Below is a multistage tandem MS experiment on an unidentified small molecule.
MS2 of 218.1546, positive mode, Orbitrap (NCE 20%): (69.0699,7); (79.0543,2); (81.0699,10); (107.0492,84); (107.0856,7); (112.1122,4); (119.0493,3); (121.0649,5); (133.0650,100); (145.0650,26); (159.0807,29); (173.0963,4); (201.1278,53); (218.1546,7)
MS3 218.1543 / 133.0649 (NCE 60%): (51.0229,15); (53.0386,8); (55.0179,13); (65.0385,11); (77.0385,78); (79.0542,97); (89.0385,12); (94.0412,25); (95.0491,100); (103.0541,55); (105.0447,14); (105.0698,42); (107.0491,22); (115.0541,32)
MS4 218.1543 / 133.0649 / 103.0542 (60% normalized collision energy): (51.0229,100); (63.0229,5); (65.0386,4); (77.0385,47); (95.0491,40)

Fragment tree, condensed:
C14H20NO+, minus C5H11N gives C9H9O+, minus CH2O gives C8H7+
Q: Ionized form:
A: [M+H-H2O]+
Q: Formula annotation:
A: C14H21NO2
Q: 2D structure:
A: NCC(c1ccc(O)cc1)C1(O)CCCCC1
